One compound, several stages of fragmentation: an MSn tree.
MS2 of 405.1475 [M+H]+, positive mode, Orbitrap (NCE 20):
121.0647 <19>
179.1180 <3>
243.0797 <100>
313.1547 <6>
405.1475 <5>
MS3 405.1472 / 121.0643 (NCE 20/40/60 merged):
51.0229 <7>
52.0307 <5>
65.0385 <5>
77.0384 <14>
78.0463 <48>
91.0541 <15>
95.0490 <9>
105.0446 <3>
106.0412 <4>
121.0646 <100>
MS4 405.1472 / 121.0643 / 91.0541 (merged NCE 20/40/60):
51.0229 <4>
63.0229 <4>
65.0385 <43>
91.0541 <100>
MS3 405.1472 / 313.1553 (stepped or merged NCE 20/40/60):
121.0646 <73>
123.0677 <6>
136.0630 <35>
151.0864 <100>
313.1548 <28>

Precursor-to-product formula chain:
C20H25N2O5S+, minus C12H16N2O4S gives C8H9O+, minus CH2O gives C7H7+
C20H25N2O5S+, minus C2H4O2S gives C18H21N2O3+
{"formula": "C20H24N2O5S", "smiles": "COc1ccc(CCC(=O)Nc2cc(N3CCCS3(=O)=O)ccc2OC)cc1"}
